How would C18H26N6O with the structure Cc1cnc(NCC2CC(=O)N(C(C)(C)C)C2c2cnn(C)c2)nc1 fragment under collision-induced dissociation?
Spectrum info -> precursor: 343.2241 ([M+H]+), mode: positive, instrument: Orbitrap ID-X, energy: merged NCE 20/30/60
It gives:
57.070 (45) 80.050 (26) 83.060 (21) 94.065 (40) 95.060 (115) 111.055 (63) 121.076 (377) 122.071 (1000) 123.092 (40) 133.076 (88) 149.071 (100) 161.071 (61) 166.098 (366) 178.098 (422) 222.160 (696) 234.160 (182) 270.135 (21) 343.224 (60)
